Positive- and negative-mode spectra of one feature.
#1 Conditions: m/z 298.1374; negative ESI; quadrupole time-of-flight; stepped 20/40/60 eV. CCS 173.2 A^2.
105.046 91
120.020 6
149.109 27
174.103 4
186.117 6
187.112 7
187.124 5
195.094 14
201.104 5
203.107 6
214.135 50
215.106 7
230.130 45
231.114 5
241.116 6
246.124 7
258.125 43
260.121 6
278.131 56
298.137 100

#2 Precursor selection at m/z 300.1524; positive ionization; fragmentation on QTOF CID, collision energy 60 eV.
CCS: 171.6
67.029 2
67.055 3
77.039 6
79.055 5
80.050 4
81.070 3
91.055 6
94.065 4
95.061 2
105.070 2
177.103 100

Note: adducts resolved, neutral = 299.1447 from 298.1374 as [M-H]-; 299.1451 from 300.1524 as [M+H]+.
{"formula": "C14H19F2N3O2", "fragments": "from the [M-H]- precursor, 278.131 C14H17FN3O2-, 258.125 C14H16N3O2-, 230.130 C13H16N3O-, 214.135 C13H16N3-, 105.046 C6H5N2-", "smiles": "O=C(c1cc(C2CCCCC2)n[nH]1)N1CC(O)(C(F)F)C1", "name": "1-(3-cyclohexyl-1H-pyrazole-5-carbonyl)-3-(difluoromethyl)azetidin-3-ol"}
